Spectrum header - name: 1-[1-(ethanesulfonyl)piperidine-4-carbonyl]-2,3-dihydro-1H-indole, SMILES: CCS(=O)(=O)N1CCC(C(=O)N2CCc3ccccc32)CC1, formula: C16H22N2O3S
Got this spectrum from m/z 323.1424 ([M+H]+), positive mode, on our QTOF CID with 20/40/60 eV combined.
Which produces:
# s (>30%)
84.081 [C5H10N+]	120.081 [C8H10N+]	176.075 [C7H14NO2S+]	204.069 [C8H14NO3S+]
# m (5-30%)
82.065 [C5H8N+]	112.076 [C6H10NO+]	118.065 [C8H8N+]	119.073 [C8H9N+]	122.027 [C3H8NO2S+]	174.092 [C11H12NO+]	178.070	323.143 [C16H23N2O3S+]
# w (<5%)
112.112 [C7H14N+]
CCS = 172.5
